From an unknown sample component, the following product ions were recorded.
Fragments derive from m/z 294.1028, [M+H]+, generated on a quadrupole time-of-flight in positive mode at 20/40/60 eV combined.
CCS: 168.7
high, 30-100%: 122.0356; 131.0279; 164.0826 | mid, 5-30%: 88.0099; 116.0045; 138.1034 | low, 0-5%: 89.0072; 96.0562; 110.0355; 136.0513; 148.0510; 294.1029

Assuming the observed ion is [M+H]+, M is 294.1028 - 1.0073 = 293.0955 Da.
Taking C12H15N5O2S from the 34 candidates at 10 ppm (+3.0 ppm error, RDBE 8).
Main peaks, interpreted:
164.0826 C8H10N3O+, loss of C4H6N2OS
138.1034 C7H12N3+, loss of C5H4N2O2S
131.0279 C4H7N2OS+, loss of C8H9N3O
122.0356 C5H4N3O+, loss of C7H12N2OS
88.0099 C2H4N2S+, loss of C10H12N3O2
Possible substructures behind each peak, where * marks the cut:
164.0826 *C(=O)Nc1cc(C2CC2C)n[nH]1
138.1034 *Nc1cc(C2CC2C)n[nH]1
131.0279 *Nc1ncc(OC)s1
Structure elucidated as O=C(Nc1cc(C2CC2C)n[nH]1)Nc1ncc(OC)s1; its formula is C12H15N5O2S.
